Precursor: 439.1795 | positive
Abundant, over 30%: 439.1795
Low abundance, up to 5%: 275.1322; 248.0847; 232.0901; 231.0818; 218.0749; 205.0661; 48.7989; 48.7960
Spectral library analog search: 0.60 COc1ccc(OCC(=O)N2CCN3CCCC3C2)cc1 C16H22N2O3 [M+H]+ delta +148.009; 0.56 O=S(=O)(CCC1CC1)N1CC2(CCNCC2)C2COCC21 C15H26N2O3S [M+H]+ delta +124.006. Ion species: [M+H]+. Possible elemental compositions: C23H26N4O3S (-0.8 ppm), C24H32Cl2O3 (-1.4 ppm), C16H32ClN6O2PS (-2.6 ppm), C19H35Cl2F3OS (-3.5 ppm), C21H31ClF3O2P (+4.6 ppm); 99 CHNOPSFCl formulas within 5 ppm. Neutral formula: C23H26N4O3S. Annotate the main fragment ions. 275.1322 C14H19N4S+. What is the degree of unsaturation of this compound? 13. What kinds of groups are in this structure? amide, methoxy, benzene ring, pyridine, piperazine, thiazole. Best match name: 1-{4-[5-(4,5-DIMETHYL-1,3-THIAZOL-2-YL)PYRIDIN-2-YL]PIPERAZIN-1-YL}-2-(4-METHOXYPHENOXY)ETHAN-1-ONE. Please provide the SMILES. COc1ccc(OCC(=O)N2CCN(c3ccc(-c4nc(C)c(C)s4)cn3)CC2)cc1. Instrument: Orbitrap ID-X. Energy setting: 20% (normalized).
